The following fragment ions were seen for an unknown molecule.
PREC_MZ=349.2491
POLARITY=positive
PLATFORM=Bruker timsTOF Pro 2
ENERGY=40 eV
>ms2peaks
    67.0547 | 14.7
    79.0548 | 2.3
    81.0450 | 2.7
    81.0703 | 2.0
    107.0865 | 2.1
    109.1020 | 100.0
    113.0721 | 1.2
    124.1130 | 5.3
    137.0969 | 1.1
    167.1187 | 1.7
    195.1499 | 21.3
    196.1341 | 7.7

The [M+H]+ assignment implies a neutral mass of 349.2491 - 1.0073 = 348.2418 Da.
Mass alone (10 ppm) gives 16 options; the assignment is C20H32N2O3, error +1.5 ppm, RDBE 6.
Main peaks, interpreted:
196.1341 C11H18NO2+, loss of C9H15NO
195.1499 C11H19N2O+, loss of C9H14O2
124.1130 C8H14N+, loss of C12H19NO3
109.1020 C8H13+, loss of C12H20N2O3
67.0547 C5H7+, loss of C15H26N2O3
Substructures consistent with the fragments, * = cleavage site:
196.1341 *CC1CC2(CCC2)CN1C(=O)COC
124.1130 *CC1CC2(CCC2)CN1*
109.1020 *C12CCCC1CCC2
Compound: N-{[6-(2-methoxyacetyl)-6-azaspiro[3.4]octan-7-yl]methyl}-octahydropentalene-3a-carboxamide. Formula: C20H32N2O3. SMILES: COCC(=O)N1CC2(CCC2)CC1CNC(=O)C12CCCC1CCC2.
Note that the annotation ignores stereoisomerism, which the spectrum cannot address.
